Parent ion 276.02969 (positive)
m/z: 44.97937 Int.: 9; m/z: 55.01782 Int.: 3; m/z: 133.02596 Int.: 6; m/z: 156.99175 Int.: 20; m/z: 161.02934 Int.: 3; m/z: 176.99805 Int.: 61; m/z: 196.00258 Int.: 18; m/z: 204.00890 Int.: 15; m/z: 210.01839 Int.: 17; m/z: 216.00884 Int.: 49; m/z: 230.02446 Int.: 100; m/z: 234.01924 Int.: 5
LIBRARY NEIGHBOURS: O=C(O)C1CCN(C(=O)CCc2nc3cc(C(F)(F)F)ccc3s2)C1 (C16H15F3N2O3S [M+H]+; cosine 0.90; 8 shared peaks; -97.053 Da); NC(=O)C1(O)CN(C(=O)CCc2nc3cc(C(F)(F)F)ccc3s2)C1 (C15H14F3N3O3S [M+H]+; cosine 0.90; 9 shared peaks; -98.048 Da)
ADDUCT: [M+H]+
FORMULA: C11H8F3NO2S
FRAGMENTS: 230.02446 C10H7F3NS+; 216.00884 C9H5F3NS+; 210.01839 C10H6F2NS+; 204.00890 C8H5F3NS+; 196.00258 C9H4F2NS+
RDBE: 7
SMILES: c1(CCC(=O)O)nc2cc(C(F)(F)F)ccc2s1
INSTRUMENT: Orbitrap ID-X
COLLISION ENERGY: NCE 60%
